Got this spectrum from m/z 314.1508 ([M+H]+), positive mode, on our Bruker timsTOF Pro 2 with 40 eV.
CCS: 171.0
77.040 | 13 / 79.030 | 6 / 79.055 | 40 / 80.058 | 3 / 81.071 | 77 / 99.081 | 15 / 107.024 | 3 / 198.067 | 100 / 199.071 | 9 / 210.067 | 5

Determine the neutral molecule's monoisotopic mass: 313.1426
Which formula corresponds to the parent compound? C17H19N3O3
Can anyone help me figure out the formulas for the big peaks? 198.067 C11H8N3O+; 81.071 C6H9+; 79.055 C6H7+
What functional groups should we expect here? amide; benzene ring
Molecular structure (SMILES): O=C(Nc1ccccc1OCC1CCCCO1)c1cnccn1
